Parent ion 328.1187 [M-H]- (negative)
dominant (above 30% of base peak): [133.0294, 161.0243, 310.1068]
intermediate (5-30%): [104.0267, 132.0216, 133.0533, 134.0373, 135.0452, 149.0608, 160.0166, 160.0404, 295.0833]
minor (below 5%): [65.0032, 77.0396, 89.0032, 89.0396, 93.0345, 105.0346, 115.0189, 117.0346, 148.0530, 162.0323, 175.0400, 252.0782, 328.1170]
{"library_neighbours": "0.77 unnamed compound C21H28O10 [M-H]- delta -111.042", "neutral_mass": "329.1263", "candidate_formulas": "C18H19NO5 (-1.1 ppm), C10H21ClFN5O4 (-1.9 ppm), C13H28ClNO2S2 (+3.0 ppm), C11H19N7O3S (-3.1 ppm), C9H18F3N7OS (+4.3 ppm); 24 CHNOPSFCl formulas within 5 ppm", "formula": "C18H19NO5", "fragments": "161.0243 C9H5O3-, 160.0166 C9H4O3-, 135.0452 C8H7O2-, 134.0373 C8H6O2-, 133.0533 C8H7NO-, 133.0294 C8H5O2-, 132.0216 C8H4O2-, 104.0267 C7H4O-", "class": "Hydroxycinnamic acids and derivatives", "smiles": "COc1cc(C=CC(=O)NCC(O)c2ccc(O)cc2)ccc1O", "name": "N-trans-Feruloyloctopamine", "reported_from": "Solanum melongena, Caroxylon tetrandrum, Solanum tuberosum and 2 more", "instrument": "Orbitrap ID-X, MSn scans merged into one pseudo-MS2", "collision_energy": "NCE 20/30/40/60 merged"}
